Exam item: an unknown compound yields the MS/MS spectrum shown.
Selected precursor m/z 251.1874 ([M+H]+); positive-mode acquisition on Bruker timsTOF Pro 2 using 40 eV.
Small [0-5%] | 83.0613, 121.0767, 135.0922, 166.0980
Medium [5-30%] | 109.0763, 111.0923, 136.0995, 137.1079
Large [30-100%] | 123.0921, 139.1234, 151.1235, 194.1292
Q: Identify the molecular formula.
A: C13H22N4O
Q: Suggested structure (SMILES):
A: CCc1nn(C)c(CC)c1CNC(=O)N1CCC1
